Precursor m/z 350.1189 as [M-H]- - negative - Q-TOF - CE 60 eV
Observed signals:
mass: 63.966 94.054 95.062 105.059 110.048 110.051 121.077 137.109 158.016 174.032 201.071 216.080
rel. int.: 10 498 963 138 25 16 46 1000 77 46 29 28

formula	C16H21N3O4S
groups	carboxylic acid, aniline nitrogen, sulfonamide, benzene ring, pyrazole
name	5-[3,5-dimethyl-1-(propan-2-yl)-1H-pyrazole-4-sulfonamido]-2-methylbenzoic acid
smiles	Cc1ccc(NS(=O)(=O)c2c(C)nn(C(C)C)c2C)cc1C(=O)O
